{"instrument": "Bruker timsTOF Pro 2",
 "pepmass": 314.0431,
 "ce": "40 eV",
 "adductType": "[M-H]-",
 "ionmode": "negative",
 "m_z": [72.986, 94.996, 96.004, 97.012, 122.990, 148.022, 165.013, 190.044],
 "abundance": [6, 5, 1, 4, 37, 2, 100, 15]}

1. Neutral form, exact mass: 315.0500
2. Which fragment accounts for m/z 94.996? C5H3S-
3. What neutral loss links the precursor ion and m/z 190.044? C6H4OS
4. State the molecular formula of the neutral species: C15H13N3OS2
5. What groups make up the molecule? amide, benzene ring, thiophene
6. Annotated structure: O=C(Cc1cccs1)Nc1nnc(Cc2ccccc2)s1
